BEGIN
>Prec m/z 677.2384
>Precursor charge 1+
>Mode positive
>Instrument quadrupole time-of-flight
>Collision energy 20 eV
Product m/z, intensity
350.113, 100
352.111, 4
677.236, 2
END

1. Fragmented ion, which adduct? [2M+Na]+
2. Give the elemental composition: C16H22ClNO4
3. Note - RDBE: 6
